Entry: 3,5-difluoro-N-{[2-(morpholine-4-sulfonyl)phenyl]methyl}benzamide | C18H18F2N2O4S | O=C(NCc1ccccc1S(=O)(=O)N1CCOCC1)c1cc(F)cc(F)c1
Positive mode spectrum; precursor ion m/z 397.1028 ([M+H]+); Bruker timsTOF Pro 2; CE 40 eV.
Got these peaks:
[
88.076 ... 5,
113.020 ... 6,
141.015 ... 100
]
CCS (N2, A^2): 184.7
